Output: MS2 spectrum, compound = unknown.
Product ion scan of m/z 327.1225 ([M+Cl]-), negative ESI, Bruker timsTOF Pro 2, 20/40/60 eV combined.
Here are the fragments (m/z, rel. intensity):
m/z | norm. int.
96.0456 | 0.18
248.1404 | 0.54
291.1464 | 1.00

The [M+Cl]- assignment implies a neutral mass of 327.1225 - 34.9694 = 292.1531 Da.
15 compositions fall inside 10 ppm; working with C14H20N4O3 (-1.5 ppm; RDBE 7).
Can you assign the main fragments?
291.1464 C14H19N4O3-, loss of hydrogen chloride (ClH)
248.1404 C13H18N3O2-, loss of CH2ClNO
96.0456 C5H6NO-, loss of C9H14ClN3O2
ID: C12CCC1(C(=O)NCc1cn(CC)c(=O)[nH]c1=O)CNC2  FORMULA: C14H20N4O3
